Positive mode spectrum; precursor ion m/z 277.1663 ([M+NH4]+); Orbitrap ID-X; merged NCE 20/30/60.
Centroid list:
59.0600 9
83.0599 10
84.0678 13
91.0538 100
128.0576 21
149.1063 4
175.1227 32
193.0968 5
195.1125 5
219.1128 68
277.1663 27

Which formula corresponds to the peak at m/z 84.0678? C4H8N2+
Molecular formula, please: C14H17N3O2
In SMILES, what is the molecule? N#CCC1CNCCN1C(=O)OCc1ccccc1
